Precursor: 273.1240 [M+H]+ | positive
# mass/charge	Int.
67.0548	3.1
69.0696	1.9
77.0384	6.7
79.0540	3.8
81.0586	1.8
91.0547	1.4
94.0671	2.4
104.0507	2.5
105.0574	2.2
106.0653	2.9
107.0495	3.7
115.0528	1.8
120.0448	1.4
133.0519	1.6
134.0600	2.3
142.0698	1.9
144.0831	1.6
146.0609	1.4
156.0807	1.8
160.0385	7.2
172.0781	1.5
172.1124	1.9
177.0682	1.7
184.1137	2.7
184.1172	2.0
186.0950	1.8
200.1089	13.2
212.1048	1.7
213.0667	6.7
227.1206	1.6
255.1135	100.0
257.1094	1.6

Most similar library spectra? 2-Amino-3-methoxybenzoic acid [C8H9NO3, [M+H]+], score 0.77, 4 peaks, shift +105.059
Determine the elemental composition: C15H16N2O3
Are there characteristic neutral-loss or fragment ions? 77.0384 = phenyl
Molecular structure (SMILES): Cc1ccc(C(=O)O)cc1NC(=O)C1(C#N)CCCC1
MS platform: Bruker timsTOF Pro 2
Which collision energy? 20/40/60 eV combined
CCS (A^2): 166.8
